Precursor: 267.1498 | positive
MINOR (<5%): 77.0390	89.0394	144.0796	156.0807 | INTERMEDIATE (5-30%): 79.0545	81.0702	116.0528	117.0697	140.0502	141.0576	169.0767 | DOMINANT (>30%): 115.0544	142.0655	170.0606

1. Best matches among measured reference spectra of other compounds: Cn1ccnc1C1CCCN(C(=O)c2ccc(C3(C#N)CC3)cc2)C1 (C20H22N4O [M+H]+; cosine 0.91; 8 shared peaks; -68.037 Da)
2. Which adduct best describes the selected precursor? [M+H]+
3. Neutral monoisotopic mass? 266.1419
4. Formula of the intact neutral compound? C17H18N2O
5. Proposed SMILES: CC12CC(CN1C(=O)c1ccc(C3(C#N)CC3)cc1)C2
6. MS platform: Bruker timsTOF Pro 2
7. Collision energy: 40 eV
8. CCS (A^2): 169.7
